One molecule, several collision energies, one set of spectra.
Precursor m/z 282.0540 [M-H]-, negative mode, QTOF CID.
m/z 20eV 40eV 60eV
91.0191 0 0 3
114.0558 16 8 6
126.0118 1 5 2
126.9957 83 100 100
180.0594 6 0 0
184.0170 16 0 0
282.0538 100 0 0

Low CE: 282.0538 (C13H13ClNO4-) most intense. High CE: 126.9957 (C6H4ClO-) most intense.
Formula	C13H14ClNO4
Smiles	O=C(O)C1CCN(C(=O)COc2ccccc2Cl)C1
Name	1-[2-(2-chlorophenoxy)acetyl]pyrrolidine-3-carboxylic acid
